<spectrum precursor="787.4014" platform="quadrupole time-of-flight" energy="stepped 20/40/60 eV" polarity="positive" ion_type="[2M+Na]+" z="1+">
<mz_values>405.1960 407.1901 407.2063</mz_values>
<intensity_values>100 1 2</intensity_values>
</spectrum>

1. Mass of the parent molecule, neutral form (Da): 382.2057
2. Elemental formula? C23H27FN2O2
